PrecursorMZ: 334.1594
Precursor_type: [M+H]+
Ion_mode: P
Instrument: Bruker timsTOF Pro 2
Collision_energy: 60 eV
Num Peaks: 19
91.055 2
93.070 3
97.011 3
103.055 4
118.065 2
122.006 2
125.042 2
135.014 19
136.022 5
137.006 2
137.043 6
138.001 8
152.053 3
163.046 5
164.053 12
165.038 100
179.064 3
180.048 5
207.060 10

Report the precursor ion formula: C17H24N3O2S+
What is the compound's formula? C17H23N3O2S
In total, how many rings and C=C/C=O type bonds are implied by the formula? 8
Suggested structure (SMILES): c1c(-c2nnc(CNC(C)C3CCOC3)o2)sc2c1CCCC2
